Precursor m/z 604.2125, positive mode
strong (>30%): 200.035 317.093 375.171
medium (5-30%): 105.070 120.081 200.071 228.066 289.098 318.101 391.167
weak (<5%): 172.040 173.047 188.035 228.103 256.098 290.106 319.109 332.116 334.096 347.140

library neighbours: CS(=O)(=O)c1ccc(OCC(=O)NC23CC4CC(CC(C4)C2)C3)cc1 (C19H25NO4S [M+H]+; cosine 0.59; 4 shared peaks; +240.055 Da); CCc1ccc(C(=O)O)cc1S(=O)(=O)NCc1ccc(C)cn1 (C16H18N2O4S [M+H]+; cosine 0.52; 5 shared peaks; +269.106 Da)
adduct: [M+H]+
candidate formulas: C25H28ClF6N9 (-1.4 ppm), C32H33N3O7S (+2.2 ppm), C24H43ClNO10PS (+3.1 ppm), C21H33ClF3N7O8 (+3.5 ppm); 328 CHNOPSFCl formulas within 5 ppm
formula: C32H33N3O7S
fragments: 375.171 C23H23N2O3+; 228.066 C13H10NO3+; 120.081 C8H10N+
class: Quinolines and derivatives / Pyrroloquinolines
smiles: CCOc1c2c(c(OCC)c3ncccc13)CN(c1ccc(CS(=O)(=O)NC(=O)Cc3ccccc3OC)cc1C)C2=O
instrument: Orbitrap ID-X
collision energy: NCE 20/30/60 merged
